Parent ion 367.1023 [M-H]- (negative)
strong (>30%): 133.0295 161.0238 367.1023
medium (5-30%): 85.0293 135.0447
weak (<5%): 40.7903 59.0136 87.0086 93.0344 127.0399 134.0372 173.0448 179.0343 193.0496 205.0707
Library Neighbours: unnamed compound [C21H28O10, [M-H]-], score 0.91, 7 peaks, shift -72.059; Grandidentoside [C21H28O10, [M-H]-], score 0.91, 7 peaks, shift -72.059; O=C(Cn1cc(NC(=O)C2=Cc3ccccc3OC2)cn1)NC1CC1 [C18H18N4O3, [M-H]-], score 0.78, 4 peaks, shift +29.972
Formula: C17H20O9
Fragments: 161.0238 C9H5O3-, 133.0295 C8H5O2-, 85.0293 C4H5O2-
Class: Organooxygen compounds / Alcohols and polyols
Np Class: Shikimates and Phenylpropanoids > Phenylpropanoids (C6-C3) > Cinnamic acids and derivatives
Smiles: COC(=O)C1(O)CC(O)C(O)C(OC(=O)C=Cc2ccc(O)c(O)c2)C1
Instrument: Orbitrap ID-X
Collision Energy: stepped or merged NCE 20/30/60
